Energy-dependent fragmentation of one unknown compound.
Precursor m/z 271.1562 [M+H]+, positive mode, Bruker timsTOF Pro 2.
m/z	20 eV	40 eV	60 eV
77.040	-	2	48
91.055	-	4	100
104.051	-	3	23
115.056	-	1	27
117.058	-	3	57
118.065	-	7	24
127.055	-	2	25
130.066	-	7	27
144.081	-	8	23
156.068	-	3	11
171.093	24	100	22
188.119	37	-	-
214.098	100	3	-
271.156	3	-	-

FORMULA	C15H18N4O
SMILES	O=C(NCCc1ccn(-c2ccccc2)n1)NC1CC1
NAME	3-cyclopropyl-1-[2-(1-phenyl-1H-pyrazol-3-yl)ethyl]urea
